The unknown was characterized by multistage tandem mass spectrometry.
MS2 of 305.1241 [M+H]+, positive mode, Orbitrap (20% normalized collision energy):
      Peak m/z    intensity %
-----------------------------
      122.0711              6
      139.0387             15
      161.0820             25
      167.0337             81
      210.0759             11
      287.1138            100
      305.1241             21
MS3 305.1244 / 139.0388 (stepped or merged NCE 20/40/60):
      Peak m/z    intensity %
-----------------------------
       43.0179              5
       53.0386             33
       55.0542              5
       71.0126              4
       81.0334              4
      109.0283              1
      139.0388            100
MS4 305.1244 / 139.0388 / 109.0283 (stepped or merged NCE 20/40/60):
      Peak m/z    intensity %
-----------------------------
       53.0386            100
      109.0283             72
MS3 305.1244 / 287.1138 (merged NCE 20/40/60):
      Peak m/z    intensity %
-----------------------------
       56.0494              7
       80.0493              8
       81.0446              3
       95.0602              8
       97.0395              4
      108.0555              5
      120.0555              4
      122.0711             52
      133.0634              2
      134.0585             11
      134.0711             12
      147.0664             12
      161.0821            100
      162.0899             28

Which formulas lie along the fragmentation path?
C14H17N4O4+, minus C7H10N4O gives C7H7O3+, minus CH2O gives C6H5O2+
C14H17N4O4+, minus H2O gives C14H15N4O3+
formula	C14H16N4O4
smiles	Cc1cc(=O)c(OCC(=O)NCCNc2ncccn2)co1
